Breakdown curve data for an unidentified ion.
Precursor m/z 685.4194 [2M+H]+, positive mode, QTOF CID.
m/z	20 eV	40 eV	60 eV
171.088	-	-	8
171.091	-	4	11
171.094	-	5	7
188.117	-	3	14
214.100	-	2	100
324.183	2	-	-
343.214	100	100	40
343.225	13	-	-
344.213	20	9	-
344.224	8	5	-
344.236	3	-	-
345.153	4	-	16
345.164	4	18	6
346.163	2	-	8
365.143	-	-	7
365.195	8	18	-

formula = C19H26N4O2
smiles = CC(CC1CCCO1)NC(=O)NC(C)c1cccc(-n2ccnc2)c1
